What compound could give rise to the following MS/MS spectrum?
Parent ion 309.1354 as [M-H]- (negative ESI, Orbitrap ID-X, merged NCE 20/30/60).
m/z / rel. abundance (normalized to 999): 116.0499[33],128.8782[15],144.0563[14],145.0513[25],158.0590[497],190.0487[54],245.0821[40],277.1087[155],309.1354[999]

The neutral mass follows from [M-H]- as 309.1354 + 1.0073 = 310.1427 Da.
18 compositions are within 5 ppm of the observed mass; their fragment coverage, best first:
C17H18N4O2 -1.0 ppm, 93%
C14H19FN4O3 -4.7 ppm, 93%
C8H20FN8O2P -1.3 ppm, 91%
C9H20ClFN8O -1.9 ppm, 85%
Coverage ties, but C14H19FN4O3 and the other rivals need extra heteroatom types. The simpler C17H18N4O2 is right (-1.0 ppm; RDBE 11).
Main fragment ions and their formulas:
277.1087 C16H13N4O-, loss of methanol (CH4O)
245.0821 C15H9N4-, loss of C2H8O2
158.0590 C8H6N4-, loss of C9H11O2
116.0499 C8H6N-, loss of C9H11N3O2
Fragment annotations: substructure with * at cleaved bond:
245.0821 *c1ccccc1C(*)CNc1ncnc2cnccc12
158.0590 *CNc1ncnc2cnccc12
These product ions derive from COc1ccccc1C(CNc1ncnc2cnccc12)OC, molecular formula C17H18N4O2.
